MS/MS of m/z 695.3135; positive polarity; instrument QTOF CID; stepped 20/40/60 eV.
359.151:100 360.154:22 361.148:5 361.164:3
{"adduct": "[2M+Na]+", "formula": "C16H24N4O2S"}
